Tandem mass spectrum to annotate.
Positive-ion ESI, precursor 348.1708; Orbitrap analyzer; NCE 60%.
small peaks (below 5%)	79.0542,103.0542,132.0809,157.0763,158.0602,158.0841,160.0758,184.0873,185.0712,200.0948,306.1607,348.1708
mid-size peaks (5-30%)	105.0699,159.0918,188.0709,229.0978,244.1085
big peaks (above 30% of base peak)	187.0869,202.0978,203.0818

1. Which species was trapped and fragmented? [M+H]+
2. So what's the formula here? C21H21N3O2
3. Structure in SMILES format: c1ccccc1C(C)NC(=O)c1cc(NC(C)=O)cc2nc(C)ccc12
4. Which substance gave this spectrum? 7-ACETAMIDO-2-METHYL-N-(1-PHENYLETHYL)QUINOLINE-5-CARBOXAMIDE
